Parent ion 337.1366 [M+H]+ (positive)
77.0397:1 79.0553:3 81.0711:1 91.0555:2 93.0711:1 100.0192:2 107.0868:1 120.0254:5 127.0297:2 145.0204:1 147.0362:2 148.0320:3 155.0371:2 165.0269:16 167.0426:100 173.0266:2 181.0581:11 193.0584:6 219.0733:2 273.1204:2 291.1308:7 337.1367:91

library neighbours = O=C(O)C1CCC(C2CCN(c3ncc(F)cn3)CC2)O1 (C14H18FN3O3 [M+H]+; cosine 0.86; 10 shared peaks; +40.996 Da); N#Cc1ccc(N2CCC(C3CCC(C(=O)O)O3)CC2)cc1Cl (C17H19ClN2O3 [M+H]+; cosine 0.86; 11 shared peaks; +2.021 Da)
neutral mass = 336.1285
formula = C17H18F2N2O3
neutral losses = CH2O2 (formic acid (or H2O + CO)) to 291.1308
smiles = N#Cc1cc(F)c(N2CCC(C3CCC(C(=O)O)O3)CC2)c(F)c1
instrument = Bruker timsTOF Pro 2
collision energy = stepped 20/40/60 eV
ccs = 170.0
